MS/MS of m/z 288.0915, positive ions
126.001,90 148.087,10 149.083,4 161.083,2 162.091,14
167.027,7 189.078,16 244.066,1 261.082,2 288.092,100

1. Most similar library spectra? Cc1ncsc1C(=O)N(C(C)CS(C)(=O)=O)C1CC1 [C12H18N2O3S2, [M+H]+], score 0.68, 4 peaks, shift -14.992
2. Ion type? [M+H-CH3OH]+
3. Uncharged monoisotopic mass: 319.1103
4. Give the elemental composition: C14H17N5O2S
5. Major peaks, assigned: 189.078 C9H9N4O+, 148.087 C8H10N3+, 126.001 C5H4NOS+
6. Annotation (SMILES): COCc1ncsc1C(=O)N1CCN(c2cnccn2)CC1
7. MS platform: Bruker timsTOF Pro 2
8. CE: 20 eV
9. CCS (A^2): 155.1
